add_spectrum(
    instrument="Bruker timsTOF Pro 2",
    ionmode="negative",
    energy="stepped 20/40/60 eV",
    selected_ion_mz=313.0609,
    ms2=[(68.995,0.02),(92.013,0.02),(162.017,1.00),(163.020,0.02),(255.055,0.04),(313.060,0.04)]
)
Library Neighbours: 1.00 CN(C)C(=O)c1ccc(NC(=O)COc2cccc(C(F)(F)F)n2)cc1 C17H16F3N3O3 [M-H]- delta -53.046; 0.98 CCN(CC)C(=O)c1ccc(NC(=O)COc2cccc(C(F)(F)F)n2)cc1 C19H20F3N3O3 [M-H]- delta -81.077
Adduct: [M-H]-
Formula: C14H10F4N2O2
Fragments: 162.017 C6H3F3NO-
Smiles: O=C(COc1cccc(C(F)(F)F)n1)Nc1cccc(F)c1
